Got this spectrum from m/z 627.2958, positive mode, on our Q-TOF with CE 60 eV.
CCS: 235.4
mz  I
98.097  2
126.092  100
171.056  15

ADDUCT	[2M+H]+
FORMULA	C17H19N3O3
FRAGMENTS	171.056 C10H7N2O+, 126.092 C7H12NO+
SMILES	O=C(OCCN1CCCCC1=O)c1c[nH]nc1-c1ccccc1
